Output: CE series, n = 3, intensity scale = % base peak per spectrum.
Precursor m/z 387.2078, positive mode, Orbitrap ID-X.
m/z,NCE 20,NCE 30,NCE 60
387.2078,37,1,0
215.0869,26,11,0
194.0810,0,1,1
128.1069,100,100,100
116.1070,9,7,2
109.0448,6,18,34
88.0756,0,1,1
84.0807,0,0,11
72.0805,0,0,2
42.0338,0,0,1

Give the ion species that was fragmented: [M+H]+. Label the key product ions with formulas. 215.0869 C14H12FO+; 128.1069 C7H14NO+; 109.0448 C7H6F+; 84.0807 C5H10N+. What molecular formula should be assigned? C22H27FN2O3. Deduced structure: CC(C)(C(=O)NCc1ccc(OCc2cccc(F)c2)cc1)N1CCOCC1.
